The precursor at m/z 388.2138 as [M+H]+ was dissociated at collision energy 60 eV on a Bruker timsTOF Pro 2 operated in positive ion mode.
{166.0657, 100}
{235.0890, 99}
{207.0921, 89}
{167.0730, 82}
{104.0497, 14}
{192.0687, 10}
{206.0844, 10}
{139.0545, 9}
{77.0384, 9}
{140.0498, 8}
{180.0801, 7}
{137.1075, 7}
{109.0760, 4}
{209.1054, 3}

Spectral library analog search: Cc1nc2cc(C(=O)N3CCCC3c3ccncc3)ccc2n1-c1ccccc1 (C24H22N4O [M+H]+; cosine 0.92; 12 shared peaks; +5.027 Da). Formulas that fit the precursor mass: C23H25N5O (+1.6 ppm), C19H30FNO6 (+2.1 ppm), C14H33N3O7S (+6.7 ppm); 54 CHNOPSFCl formulas within 10 ppm. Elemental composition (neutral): C23H25N5O. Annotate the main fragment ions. 235.0890 C15H11N2O+; 207.0921 C14H11N2+; 206.0844 C14H10N2+; 192.0687 C13H8N2+; 137.1075 C8H13N2+; 109.0760 C6H9N2+; 104.0497 C7H6N+; 77.0384 C6H5+. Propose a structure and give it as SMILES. Cc1cc(C)n(CCCNC(=O)c2ccc3c(c2)nc(C)n3-c2ccccc2)n1. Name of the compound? N-[3-(3,5-dimethyl-1H-pyrazol-1-yl)propyl]-2-methyl-1-phenyl-1H-1,3-benzodiazole-5-carboxamide.
